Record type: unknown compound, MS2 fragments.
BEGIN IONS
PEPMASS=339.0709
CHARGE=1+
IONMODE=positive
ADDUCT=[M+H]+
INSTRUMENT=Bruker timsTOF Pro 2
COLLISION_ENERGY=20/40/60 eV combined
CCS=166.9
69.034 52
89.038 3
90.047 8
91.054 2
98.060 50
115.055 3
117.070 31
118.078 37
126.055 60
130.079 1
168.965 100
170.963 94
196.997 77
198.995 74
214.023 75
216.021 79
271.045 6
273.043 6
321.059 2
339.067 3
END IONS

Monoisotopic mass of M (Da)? 338.0630
Elemental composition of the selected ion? C15H20BrN2O2+
Assigned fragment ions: 214.023 C9H13BrN+; 196.997 C9H10Br+; 168.965 C7H6Br+; 126.055 C6H8NO2+; 69.034 C4H5O+
Which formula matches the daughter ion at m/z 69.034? C4H5O+
What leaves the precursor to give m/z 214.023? C6H7NO2
What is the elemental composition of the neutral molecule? C15H19BrN2O2
How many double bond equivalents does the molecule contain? 7
Functional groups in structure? amide, benzene ring, aryl bromide
Candidate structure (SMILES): CC(Cc1ccc(Br)cc1)NC(=O)CNC(=O)C1CC1
